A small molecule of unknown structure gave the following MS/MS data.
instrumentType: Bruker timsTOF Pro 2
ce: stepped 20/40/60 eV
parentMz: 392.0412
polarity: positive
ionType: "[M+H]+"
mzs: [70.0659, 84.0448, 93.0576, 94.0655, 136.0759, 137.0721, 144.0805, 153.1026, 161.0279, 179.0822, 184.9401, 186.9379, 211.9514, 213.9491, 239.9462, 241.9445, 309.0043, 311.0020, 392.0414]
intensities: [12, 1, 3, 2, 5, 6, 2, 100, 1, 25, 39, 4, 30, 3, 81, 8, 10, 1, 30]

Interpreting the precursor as [M+H]+ gives M = 392.0412 - 1.0073, i.e. 391.0339 Da.
The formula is C17H15BrFN3O2 (+1.9 ppm, RDBE 11).
Explaining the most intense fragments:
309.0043 C13H11BrFN2O+, loss of C4H5NO
239.9462 C9H4BrFNO+, loss of C8H12N2O
211.9514 C8H4BrFN+, loss of C9H12N2O2
179.0822 C9H11N2O2+, loss of C8H5BrFN
153.1026 C8H13N2O+, loss of C9H3BrFNO
136.0759 C8H10NO+, loss of C9H6BrFN2O
70.0659 C4H8N+, loss of C13H8BrFN2O2; pyrrolinium (proline/pyrrolidine immonium)
Note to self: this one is Cc1cc(C2CCCN2C(=O)c2cc3c(F)cc(Br)cc3[nH]2)no1, C17H15BrFN3O2.
Other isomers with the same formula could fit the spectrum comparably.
